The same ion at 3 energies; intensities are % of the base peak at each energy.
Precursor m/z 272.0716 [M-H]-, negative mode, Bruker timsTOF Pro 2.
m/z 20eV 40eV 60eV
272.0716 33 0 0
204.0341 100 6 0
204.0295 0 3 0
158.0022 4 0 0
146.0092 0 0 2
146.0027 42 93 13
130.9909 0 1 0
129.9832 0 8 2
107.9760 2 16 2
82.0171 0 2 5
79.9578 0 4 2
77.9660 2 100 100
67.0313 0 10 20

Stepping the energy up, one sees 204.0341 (C7H10NO4S-) lose its lead to 77.9660 (NO2S-).
formula: C10H15N3O4S
smiles: O=C(O)C1(CNS(=O)(=O)c2c[nH]cn2)CCCC1
